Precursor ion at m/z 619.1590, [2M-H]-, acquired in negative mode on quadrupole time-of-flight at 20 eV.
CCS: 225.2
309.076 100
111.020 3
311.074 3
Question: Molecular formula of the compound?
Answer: C13H15ClN4O3
Question: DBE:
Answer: 8
Question: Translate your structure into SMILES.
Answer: CCn1cc(Cl)cc1C(=O)NCCn1cnc(C(=O)O)c1
